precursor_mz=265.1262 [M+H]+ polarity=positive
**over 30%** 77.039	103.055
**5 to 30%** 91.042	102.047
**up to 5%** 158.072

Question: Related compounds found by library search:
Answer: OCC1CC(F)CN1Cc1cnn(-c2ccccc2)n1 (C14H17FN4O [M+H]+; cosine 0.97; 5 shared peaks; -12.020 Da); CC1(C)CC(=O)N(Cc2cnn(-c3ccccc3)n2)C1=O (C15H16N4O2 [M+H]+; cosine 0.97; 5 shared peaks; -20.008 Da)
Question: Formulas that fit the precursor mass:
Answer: C8H20N6S2 (-0.6 ppm), C13H14F2N4 (+1.0 ppm), C12H18F2O4 (+6.1 ppm), C7H17ClN8O (-9.3 ppm); 13 CHNOPSFCl formulas within 10 ppm
Question: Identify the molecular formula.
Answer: C13H14F2N4
Question: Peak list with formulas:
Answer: 77.039 C6H5+
Question: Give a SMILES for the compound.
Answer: FC(F)C1CCN1Cc1cnn(-c2ccccc2)n1
Question: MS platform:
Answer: Bruker timsTOF Pro 2
Question: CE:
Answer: 60 eV
Question: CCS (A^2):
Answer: 160.8
